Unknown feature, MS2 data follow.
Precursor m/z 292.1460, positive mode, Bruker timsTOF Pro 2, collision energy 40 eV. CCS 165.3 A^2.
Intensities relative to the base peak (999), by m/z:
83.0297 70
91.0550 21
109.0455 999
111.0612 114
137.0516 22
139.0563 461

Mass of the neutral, [M+H]+ basis: 292.1460 - 1.0073 = 291.1387 Da
Of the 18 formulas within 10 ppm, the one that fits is C15H18FN3O2 (+1.4 ppm, RDBE 8).
My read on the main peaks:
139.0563 C8H8FO+, loss of C7H11N3O
111.0612 C7H8F+, loss of C8H11N3O2
109.0455 C7H6F+, loss of C8H13N3O2; fluorobenzyl
83.0297 C5H4F+, loss of C10H15N3O2
Cleaved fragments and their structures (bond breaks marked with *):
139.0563 *Cc1cc(F)ccc1OC
111.0612 *Cc1cc(F)ccc1*
109.0455 *Cc1cc(F)ccc1*
All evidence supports C15H18FN3O2 with the connectivity COc1ccc(F)cc1CNC1CCOC1c1ccn[nH]1.
